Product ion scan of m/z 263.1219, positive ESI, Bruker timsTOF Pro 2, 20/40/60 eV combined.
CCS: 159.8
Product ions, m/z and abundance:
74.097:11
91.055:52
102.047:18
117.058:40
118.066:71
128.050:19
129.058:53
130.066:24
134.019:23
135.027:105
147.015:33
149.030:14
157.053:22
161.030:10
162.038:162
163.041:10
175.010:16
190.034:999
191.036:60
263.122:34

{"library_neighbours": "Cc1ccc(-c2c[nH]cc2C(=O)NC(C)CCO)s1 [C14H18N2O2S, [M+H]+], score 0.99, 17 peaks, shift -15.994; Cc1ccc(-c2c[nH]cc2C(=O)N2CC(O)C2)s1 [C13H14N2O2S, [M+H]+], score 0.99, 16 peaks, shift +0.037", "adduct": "[M+H]+", "neutral_mass": "262.1140", "candidate_formulas": "C14H18N2OS (+2.4 ppm), C16H19ClO (+8.3 ppm), C6H17ClF2N6O (+9.8 ppm); 20 CHNOPSFCl formulas within 10 ppm", "formula": "C14H18N2OS", "fragments": "190.034 C10H8NOS+, 162.038 C9H8NS+, 147.015 C8H5NS+", "groups": "amide, thiophene", "smiles": "Cc1ccc(-c2c[nH]cc2C(=O)N(C)C(C)C)s1"}
